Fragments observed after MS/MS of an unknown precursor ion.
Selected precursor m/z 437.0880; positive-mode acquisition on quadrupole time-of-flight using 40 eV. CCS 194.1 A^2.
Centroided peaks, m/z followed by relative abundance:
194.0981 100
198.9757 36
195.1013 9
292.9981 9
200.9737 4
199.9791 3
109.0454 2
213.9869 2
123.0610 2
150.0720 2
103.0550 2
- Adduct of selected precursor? [M+H]+
- what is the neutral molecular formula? C20H22BrFN2O3
- Write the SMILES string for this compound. COc1ccc(CNC(=O)C(c2ccccc2F)N2CCOCC2)cc1Br
- Title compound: N-[(3-bromo-4-methoxyphenyl)methyl]-2-(2-fluorophenyl)-2-(morpholin-4-yl)acetamide
